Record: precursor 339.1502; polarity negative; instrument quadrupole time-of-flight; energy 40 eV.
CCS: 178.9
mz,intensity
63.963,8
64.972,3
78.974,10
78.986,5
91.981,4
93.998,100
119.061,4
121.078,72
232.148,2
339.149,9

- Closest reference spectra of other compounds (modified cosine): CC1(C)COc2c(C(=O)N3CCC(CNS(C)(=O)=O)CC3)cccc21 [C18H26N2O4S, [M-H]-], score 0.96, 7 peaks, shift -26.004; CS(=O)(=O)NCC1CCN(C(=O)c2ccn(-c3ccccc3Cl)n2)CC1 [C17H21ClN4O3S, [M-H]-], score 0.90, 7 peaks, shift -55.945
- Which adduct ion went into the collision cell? [M-H]-
- What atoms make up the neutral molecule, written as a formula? C15H24N4O3S
- Sum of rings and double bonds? 6
- Elucidated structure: CS(=O)(=O)NCC1CCN(C(=O)c2cnn3c2CCCC3)CC1
